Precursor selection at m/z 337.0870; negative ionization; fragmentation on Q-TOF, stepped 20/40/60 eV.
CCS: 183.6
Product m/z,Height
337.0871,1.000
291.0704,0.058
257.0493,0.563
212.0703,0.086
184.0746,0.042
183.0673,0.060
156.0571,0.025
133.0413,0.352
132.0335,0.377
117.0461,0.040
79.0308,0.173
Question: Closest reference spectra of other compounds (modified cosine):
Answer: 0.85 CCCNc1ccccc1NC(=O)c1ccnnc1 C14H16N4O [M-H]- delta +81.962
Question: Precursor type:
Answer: [M-H]-
Question: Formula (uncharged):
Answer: C18H15ClN4O
Question: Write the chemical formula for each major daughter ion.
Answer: 257.0493 C14H10ClN2O-; 212.0703 C11H8N4O-; 183.0673 C10H7N4-; 133.0413 C7H5N2O-; 79.0308 C4H3N2-
Question: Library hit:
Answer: N-(2-{[(4-chlorophenyl)methyl]amino}phenyl)pyridazine-4-carboxamide
Question: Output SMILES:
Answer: O=C(Nc1ccccc1NCc1ccc(Cl)cc1)c1ccnnc1
